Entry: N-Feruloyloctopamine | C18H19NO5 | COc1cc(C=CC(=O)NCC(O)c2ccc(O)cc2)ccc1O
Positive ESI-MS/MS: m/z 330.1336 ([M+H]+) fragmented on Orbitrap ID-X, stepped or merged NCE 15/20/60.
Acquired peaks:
below 5%	134.0362 / 145.0649
5-30%	89.0384 / 149.0597 / 312.1235
above 30% of base peak	117.0334 / 145.0284 / 177.0548
